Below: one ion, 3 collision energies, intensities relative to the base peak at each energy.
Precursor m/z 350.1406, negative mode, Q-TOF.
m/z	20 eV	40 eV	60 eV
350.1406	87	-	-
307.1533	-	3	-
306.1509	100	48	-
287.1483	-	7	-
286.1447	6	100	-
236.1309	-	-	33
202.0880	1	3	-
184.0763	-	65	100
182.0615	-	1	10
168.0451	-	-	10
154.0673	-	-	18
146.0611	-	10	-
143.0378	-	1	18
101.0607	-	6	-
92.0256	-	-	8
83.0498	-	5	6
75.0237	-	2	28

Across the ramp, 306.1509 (C17H21FNO3-) is the base peak at the low end and 184.0763 (C12H10NO-) at the high end.
ADDUCT	[M-H]-
FRAGMENTS	306.1509 C17H21FNO3-; 286.1447 C17H20NO3-; 184.0763 C12H10NO-; 182.0615 C12H8NO-; 154.0673 C8H9FNO-; 146.0611 C9H8NO-; 75.0237 C6H3-
FORMULA	C18H22FNO5
NAME	3-fluoro-4-{4-[(oxolan-3-yl)methoxy]piperidine-1-carbonyl}benzoic acid
SMILES	O=C(O)c1ccc(C(=O)N2CCC(OCC3CCOC3)CC2)c(F)c1
